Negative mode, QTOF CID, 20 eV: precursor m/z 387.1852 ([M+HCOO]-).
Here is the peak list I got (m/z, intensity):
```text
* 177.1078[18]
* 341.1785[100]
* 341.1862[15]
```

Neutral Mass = 342.1856
Candidate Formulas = C18H28ClFN2O (-1.2 ppm), C19H23FN4O (+4.1 ppm), C14H26N6O2S (+9.4 ppm); 41 CHNOPSFCl formulas within 10 ppm
Formula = C19H23FN4O
Neutral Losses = CH2O2 (formic acid from the adduct) to 341.1785
Smiles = O=C(NCc1nncn1C1CC1)C1(c2cccc(F)c2)CCCCC1
